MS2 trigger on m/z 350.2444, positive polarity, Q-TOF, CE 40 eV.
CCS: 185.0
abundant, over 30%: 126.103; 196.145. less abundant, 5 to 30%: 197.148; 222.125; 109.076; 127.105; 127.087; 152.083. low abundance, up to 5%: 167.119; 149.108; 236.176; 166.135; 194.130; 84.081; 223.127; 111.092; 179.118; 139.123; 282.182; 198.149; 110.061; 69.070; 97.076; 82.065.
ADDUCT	[M+H]+
FRAGMENTS	222.125 C11H16N3O2+, 196.145 C10H18N3O+, 126.103 C6H12N3+
FORMULA	C19H31N3O3
RDBE	6
GROUPS	amide, piperidine
SMILES	CCC(OC1CCCC1)C(=O)N1CCCC(c2noc(C(C)C)n2)C1
